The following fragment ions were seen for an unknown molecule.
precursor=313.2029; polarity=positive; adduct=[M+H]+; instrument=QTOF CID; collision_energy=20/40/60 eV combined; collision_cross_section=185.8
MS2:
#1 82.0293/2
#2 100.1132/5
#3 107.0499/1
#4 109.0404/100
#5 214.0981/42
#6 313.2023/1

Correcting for [M+H]+, the parent compound comes out at 313.2029 - 1.0073 = 312.1956 Da.
formula_candidates=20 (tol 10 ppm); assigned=C18H24N4O; error=+2.0 ppm; rdbe=9
Annotated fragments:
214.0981 C12H12N3O+, loss of C6H13N
109.0404 C5H5N2O+, loss of C13H20N2
100.1132 C6H14N+, loss of C12H11N3O
Structural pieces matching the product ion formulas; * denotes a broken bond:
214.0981 *Cc1ccc(NC(=O)c2cnn(C)c2)cc1
109.0404 *C(=O)c1cnn(C)c1
100.1132 *N1CCCCC1C
Final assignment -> 1-methyl-N-{4-[(2-methylpiperidin-1-yl)methyl]phenyl}-1H-pyrazole-4-carboxamide, C18H24N4O, c1(CN2CCCCC2C)ccc(NC(=O)c2cnn(C)c2)cc1
